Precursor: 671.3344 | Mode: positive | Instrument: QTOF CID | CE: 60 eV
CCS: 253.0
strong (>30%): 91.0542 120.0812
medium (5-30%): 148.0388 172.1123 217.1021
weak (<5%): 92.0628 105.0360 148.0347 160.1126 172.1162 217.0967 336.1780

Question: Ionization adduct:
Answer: [2M+H]+
Question: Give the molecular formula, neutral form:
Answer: C20H21N3O2
Question: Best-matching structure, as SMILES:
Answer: NC(=O)c1ccc(C(=O)N2CC3(CCN3Cc3ccccc3)C2)cc1
Question: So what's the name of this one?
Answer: 4-{1-benzyl-1,6-diazaspiro[3.3]heptane-6-carbonyl}benzamide
